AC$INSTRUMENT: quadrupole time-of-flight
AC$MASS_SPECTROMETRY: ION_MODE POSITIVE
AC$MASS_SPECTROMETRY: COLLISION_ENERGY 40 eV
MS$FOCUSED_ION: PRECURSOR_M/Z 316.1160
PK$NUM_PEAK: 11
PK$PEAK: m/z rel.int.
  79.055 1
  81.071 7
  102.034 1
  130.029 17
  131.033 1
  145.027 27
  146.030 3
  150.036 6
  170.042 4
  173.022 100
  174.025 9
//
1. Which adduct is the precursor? [M+H]+
2. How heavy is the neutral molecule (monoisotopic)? 315.1082
3. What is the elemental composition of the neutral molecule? C15H16F3NO3
4. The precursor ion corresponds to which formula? C15H17F3NO3+
5. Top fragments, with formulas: 173.022 C8H4F3O+, 145.027 C7H4F3+, 130.029 C8H4NO+
6. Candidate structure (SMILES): O=C(NC1CCC(C(=O)O)CC1)c1ccccc1C(F)(F)F
